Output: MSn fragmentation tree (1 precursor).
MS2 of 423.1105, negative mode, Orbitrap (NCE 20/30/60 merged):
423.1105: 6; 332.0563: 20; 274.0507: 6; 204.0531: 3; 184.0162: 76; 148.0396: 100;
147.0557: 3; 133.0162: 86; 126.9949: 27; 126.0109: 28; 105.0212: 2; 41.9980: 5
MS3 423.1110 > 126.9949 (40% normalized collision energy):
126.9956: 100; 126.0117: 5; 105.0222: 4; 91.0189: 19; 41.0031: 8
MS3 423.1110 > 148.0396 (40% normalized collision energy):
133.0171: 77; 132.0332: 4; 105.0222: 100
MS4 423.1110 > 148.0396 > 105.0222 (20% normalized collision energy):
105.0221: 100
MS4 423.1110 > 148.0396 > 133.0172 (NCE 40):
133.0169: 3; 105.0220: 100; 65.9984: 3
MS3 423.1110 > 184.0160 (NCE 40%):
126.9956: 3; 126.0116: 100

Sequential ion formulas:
C23H20ClN2O4- -(C17H16N2O3)-> C6H4ClO-
C23H20ClN2O4- -(C15H14ClNO2)-> C8H6NO2- -(C2H3O)-> C6H3NO-
C23H20ClN2O4- -(C15H14ClNO2)-> C8H6NO2- -(CH3)-> C7H3NO2-
C23H20ClN2O4- -(C15H13NO2)-> C8H7ClNO2-
Adduct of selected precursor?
[M-H]-
Neutral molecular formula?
C23H21ClN2O4
What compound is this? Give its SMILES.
COc1cccc(C=NNC(=O)COc2ccc(Cl)cc2)c1OCc1ccccc1
